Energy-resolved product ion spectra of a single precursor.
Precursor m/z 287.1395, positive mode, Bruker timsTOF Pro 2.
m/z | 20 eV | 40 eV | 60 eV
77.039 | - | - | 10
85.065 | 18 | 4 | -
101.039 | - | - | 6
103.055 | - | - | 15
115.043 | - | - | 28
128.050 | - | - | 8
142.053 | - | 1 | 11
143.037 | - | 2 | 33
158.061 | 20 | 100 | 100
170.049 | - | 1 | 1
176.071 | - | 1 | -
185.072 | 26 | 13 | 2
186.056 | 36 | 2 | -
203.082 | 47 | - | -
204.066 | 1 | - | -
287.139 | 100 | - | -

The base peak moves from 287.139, C16H19N2O3+, at the lowest energy to 158.061, C10H8NO+, at the highest.
1. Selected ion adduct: [M+H]+
2. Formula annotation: C16H18N2O3
3. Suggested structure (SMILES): C1(C)(NC(=O)c2ccc3cc(OC)ccc3n2)CCOC1
